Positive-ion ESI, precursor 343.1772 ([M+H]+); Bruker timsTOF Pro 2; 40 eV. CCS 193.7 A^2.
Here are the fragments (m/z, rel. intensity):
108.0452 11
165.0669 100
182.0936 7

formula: C18H22N4O3
name: N-{[6-(cyclopropylmethoxy)pyridin-3-yl]methyl}-3-methyl-5H,6H,7H-pyrazolo[3,2-b][1,3]oxazine-2-carboxamide
smiles: Cc1c(C(=O)NCc2ccc(OCC3CC3)nc2)nn2c1OCCC2
